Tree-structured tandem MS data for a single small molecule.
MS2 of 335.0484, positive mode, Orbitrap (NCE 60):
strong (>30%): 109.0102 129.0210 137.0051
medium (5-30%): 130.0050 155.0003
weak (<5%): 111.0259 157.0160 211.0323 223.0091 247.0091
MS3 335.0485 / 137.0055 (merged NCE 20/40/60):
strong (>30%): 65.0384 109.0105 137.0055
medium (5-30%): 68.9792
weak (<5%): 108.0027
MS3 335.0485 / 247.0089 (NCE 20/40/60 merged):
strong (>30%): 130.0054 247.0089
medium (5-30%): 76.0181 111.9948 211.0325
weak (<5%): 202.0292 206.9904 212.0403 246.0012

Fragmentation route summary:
C13H12ClN6OS+, minus C6H7ClN6 gives C7H5OS+
C13H12ClN6OS+, minus CH4N4O gives C12H8ClN2S+
{"adduct": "[M+H]+", "formula": "C13H11ClN6OS", "smiles": "O=C(CC(c1ccsc1)n1cnnn1)Nc1ccc(Cl)cn1"}
